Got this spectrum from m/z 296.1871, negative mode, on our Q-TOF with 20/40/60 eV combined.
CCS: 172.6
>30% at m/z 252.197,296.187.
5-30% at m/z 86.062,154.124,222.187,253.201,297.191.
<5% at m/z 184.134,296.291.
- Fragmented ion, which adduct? [M-H]-
- Determine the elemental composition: C16H27NO4
- Characteristic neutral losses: CO2 (carbon dioxide) to 252.197
- What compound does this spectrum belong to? 1-[2,2-dimethyl-3-(oxan-4-yl)propanoyl]piperidine-3-carboxylic acid
- Inferred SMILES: CC(C)(CC1CCOCC1)C(=O)N1CCCC(C(=O)O)C1
